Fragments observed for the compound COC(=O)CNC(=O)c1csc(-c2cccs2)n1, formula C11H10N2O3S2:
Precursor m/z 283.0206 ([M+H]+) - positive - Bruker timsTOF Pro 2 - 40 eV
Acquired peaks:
193.974|100 <C8H4NOS2+>; 122.007|77; 165.979|35 <C7H4NS2+>; 207.005|4 <C9H7N2S2+>; 211.984|4; 138.968|3
